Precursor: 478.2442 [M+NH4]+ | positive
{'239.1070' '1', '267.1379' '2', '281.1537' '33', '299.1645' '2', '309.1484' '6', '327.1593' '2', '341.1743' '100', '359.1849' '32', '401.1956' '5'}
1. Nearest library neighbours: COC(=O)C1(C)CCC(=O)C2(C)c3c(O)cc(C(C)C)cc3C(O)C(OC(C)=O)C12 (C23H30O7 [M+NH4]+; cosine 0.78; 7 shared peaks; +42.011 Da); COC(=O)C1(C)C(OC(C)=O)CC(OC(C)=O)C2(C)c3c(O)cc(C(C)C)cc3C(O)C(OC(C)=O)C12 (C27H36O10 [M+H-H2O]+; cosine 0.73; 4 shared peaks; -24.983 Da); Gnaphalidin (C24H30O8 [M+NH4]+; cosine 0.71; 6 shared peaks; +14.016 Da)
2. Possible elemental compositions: C25H32O8 (+1.4 ppm), C25H31F2N2O2P (+2.7 ppm), C19H33FN6O2S2 (+2.9 ppm), C16H29ClF4N8O (+3.2 ppm), C20H41ClO5S2 (+4.3 ppm); 95 CHNOPSFCl formulas within 5 ppm
3. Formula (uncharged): C25H32O8
4. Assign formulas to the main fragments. 359.1849 C21H27O5+; 341.1743 C21H25O4+; 281.1537 C19H21O2+
5. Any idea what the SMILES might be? COC(=O)C1(C)CCC(OC(C)=O)C2(C)c3c(O)cc(C(C)C)cc3C(=O)C(OC(C)=O)C12
6. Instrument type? Orbitrap ID-X
7. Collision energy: NCE 20
